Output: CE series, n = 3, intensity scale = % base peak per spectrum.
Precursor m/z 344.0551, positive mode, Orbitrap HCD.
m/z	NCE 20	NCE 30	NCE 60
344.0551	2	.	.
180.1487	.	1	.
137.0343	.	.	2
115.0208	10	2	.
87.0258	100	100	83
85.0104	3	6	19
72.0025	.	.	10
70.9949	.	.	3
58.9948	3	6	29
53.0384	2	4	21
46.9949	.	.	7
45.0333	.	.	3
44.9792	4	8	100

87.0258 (C4H7S+) rules the low-energy spectrum, and 44.9792 (CHS+) rules the high-energy one.
1. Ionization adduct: [M+H]+
2. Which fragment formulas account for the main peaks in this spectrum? 87.0258 C4H7S+; 85.0104 C4H5S+; 58.9948 C2H3S+; 53.0384 C4H5+; 44.9792 CHS+
3. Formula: C15H12F3NO3S
4. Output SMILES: CSC1(C(=O)Nc2ccc3oc(C(F)(F)F)cc(=O)c3c2)CC1
